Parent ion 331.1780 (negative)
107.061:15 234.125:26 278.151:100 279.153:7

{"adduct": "[M-H]-", "candidate_formulas": "C10H24N10OS (-0.8 ppm), C17H24N4O3 (+1.3 ppm), C12H27F3N4OS (-1.5 ppm); 26 CHNOPSFCl formulas within 10 ppm", "formula": "C17H24N4O3", "precursor_ion": "C17H23N4O3-", "fragments": "278.151 C14H20N3O3-, 234.125 C12H16N3O2-, 107.061 C6H7N2-", "smiles": "CC1Cc2c(C(=O)N(CCC#N)C3CCOCC3)n[nH]c2C(C)O1", "instrument": "Bruker timsTOF Pro 2", "collision_energy": "20/40/60 eV combined", "ccs": "269.2"}
